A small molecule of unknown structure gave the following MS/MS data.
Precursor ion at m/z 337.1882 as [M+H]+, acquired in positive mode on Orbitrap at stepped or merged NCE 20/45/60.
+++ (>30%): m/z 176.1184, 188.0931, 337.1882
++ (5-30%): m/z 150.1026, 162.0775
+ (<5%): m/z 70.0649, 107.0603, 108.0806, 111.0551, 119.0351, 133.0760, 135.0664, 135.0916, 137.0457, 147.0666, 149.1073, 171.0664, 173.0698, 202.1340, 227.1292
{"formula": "C17H20N8", "groups": "aniline nitrogen, piperazine, imidazole, pyrimidine", "smiles": "c12nc(C)nc(N3CCN(c4ncnc5nc[nH]c45)CC3)c1CCC2", "name": "6-(4-{2-methyl-5H,6H,7H-cyclopenta[d]pyrimidin-4-yl}piperazin-1-yl)-9H-purine"}
